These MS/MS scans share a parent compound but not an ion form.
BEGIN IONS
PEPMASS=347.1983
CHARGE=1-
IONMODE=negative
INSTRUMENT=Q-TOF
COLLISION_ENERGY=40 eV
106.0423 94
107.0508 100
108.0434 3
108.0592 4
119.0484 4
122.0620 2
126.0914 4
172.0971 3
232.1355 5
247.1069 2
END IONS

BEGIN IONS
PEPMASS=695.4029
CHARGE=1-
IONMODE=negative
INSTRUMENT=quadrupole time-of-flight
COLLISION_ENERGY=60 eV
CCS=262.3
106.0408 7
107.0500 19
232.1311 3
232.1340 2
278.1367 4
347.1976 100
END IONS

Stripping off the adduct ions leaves 348.2056 from 347.1983 as [M-H]-; 348.2051 from 695.4029 as [2M-H]-.
{"formula": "C19H28N2O4", "fragments": "from the [M-H]- precursor, 232.1355 C14H18NO2-, 126.0914 C7H12NO-, 108.0592 C7H8O-, 107.0508 C7H7O-, 106.0423 C7H6O-", "smiles": "O=C(CN(Cc1cccc(O)c1)C1CCC(O)CC1)N1CCOCC1"}
